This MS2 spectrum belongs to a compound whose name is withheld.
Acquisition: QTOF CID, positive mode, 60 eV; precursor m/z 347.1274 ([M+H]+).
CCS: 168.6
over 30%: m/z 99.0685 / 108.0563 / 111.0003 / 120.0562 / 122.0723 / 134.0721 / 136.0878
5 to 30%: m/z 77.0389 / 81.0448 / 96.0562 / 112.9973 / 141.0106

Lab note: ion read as [M+H]+, so M = 347.1274 - 1.0073 = 346.1201 Da.
Formula: C17H19ClN4O2, +1.4 ppm, RDBE 10 (one of 88 candidates at 10 ppm).
Explained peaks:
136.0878 C7H10N3+, loss of C10H10ClNO2
134.0721 C7H8N3+, loss of C10H12ClNO2
120.0562 C6H6N3+, loss of C11H14ClNO2
111.0003 C6H4Cl+, loss of C11H16N4O2
108.0563 C5H6N3+, loss of C12H14ClNO2
What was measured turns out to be O=C(COc1cccc(Cl)c1)N1CCCN(c2cccnn2)CC1, i.e. C17H19ClN4O2.
